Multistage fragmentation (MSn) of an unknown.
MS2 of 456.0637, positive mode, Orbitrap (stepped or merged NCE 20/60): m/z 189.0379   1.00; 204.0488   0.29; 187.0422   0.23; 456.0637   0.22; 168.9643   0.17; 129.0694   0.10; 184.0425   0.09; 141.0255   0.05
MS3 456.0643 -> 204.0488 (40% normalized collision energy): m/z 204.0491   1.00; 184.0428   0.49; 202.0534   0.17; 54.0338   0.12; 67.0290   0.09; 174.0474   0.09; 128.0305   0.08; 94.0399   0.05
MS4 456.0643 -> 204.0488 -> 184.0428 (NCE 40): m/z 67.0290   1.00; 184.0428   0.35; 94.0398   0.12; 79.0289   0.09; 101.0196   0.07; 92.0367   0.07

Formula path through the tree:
C18H18BrF3N5O+ -(C12H13BrO)-> C6H5F3N5+ -(FH)-> C6H4F2N5+
ADDUCT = [M+H]+
FORMULA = C18H17BrF3N5O
SMILES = FC(F)(F)c1nnc2ccc(NCC3(c4cccc(Br)c4)CCOCC3)nn12
